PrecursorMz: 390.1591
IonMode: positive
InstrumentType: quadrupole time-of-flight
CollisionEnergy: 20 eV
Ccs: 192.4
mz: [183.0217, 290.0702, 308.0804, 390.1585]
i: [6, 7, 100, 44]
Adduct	[M+H]+
Candidate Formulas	C19H16FN9 (+1.4 ppm), C20H24ClN3O3 (+3.1 ppm), C14H24F4N3O3P (+6.9 ppm), C14H23N5O8 (-7.3 ppm); 104 CHNOPSFCl formulas within 10 ppm
Formula	C20H24ClN3O3
Precursor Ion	C20H25ClN3O3+
Rdbe	10
Smiles	Cc1cn(C2CCCCC2)nc1NC(=O)Cc1cc(Cl)c2c(c1)OCCO2
